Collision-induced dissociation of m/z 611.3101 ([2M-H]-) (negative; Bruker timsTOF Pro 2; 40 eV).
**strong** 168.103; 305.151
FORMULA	C16H22N2O4
FRAGMENTS	305.151 C16H21N2O4-, 168.103 C9H14NO2-
GROUPS	carboxylic acid, amide, pyrrolidine
SMILES	Cc1noc(C)c1CC(=O)N1C(C(=O)O)CC2CCCCC21
